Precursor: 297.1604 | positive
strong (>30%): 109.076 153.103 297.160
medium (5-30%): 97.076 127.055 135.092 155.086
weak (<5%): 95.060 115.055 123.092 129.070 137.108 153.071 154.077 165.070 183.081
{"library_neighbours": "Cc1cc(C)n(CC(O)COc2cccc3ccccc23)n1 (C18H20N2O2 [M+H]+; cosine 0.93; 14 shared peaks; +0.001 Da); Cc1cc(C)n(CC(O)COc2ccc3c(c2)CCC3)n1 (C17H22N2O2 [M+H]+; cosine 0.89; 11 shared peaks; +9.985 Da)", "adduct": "[M+H]+", "formula": "C18H20N2O2", "smiles": "Cc1cc(C)n(CC(O)COc2ccc3ccccc3c2)n1", "instrument": "Bruker timsTOF Pro 2", "collision_energy": "20/40/60 eV combined", "ccs": "172.4"}
